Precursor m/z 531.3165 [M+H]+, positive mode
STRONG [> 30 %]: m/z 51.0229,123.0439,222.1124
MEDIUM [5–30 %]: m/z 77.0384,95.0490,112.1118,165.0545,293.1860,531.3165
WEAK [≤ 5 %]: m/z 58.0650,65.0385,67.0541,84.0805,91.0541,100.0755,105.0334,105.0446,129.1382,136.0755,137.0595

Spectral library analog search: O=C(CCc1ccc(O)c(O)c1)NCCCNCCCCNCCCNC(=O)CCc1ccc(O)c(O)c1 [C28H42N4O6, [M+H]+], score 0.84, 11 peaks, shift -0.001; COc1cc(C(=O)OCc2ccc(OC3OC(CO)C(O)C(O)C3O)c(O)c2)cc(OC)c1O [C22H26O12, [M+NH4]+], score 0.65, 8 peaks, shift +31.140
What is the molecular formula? C28H42N4O6
In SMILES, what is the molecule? C(CC(=O)N(CCCN)CCCCNCCCNC(=O)CCc1ccc(O)c(O)c1)c1ccc(O)c(O)c1
What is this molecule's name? Kukoamine B
Source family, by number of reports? Solanaceae
Which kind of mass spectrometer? Orbitrap ID-X, MSn scans merged into one pseudo-MS2
CE: stepped or merged NCE 20/40/45/60
